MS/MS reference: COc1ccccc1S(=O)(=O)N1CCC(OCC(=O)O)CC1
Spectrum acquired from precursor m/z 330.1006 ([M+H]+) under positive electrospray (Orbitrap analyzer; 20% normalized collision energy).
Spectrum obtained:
MAJOR:
200.0376,254.0847,171.0111
MODERATE:
189.0216,98.0599,67.0541
MINOR:
330.1010,82.0650,188.0377
